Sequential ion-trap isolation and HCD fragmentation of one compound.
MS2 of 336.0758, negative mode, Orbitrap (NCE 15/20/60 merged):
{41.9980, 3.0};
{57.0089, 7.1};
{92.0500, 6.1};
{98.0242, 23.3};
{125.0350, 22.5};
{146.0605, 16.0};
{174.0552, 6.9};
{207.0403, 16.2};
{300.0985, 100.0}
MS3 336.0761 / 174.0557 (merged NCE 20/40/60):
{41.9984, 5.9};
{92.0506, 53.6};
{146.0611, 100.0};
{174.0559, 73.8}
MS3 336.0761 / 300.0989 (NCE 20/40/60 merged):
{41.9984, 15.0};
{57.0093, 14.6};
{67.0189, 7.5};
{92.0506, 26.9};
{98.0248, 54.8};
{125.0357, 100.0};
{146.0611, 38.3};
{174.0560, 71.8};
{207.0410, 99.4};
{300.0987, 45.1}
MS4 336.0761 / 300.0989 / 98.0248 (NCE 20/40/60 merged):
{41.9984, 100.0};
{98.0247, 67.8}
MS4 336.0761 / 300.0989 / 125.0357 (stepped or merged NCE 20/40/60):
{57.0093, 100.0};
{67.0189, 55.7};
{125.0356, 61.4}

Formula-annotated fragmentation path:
C15H15ClN3O4-, minus C5H7ClN2O2 gives C10H8NO2-
C15H15ClN3O4-, minus ClH gives C15H14N3O4-, minus C11H10N2O2 gives C4H4NO2-
C15H15ClN3O4-, minus ClH gives C15H14N3O4-, minus C10H9NO2 gives C5H5N2O2-
Question: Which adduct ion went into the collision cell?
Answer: [M+Cl]-
Question: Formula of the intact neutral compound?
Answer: C15H15N3O4
Question: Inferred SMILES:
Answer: O=C(CCC(=O)Nc1ccccc1)NNC(=O)c1ccco1
